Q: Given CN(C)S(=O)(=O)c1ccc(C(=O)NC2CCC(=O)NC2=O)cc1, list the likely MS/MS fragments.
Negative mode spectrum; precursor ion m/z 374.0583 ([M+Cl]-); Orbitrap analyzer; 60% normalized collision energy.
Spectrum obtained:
- 5-30%: 63.962 [O2S-], 108.012 [C2H6NO2S-], 110.024 [C5H4NO2-], 139.993, 151.027, 159.068, 162.019, 188.035
- above 30% of base peak: 41.998 [CNO-], 82.029 [C4H4NO-], 128.035, 141.001 [C6H5O2S-], 230.069
